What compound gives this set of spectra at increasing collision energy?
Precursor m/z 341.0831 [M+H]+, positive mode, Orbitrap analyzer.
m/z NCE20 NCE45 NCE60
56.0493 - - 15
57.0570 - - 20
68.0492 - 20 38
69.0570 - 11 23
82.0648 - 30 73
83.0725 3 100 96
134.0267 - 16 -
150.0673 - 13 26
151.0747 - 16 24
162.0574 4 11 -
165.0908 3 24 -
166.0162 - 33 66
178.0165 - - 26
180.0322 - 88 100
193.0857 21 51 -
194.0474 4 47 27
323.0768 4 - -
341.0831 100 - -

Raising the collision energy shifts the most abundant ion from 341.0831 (C14H18ClN4O2S+) to 180.0322 (C8H7ClN3+).
{"fragments": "194.0474 C9H9ClN3+; 180.0322 C8H7ClN3+; 178.0165 C8H5ClN3+; 166.0162 C7H5ClN3+; 134.0267 C4H8NO2S+; 83.0725 C5H9N+; 82.0648 C5H8N+; 69.0570 C4H7N+", "formula": "C14H17ClN4O2S", "smiles": "C1CN(c2ncc(C#N)cc2Cl)CCN(S(=O)(=O)C2CC2)C1"}
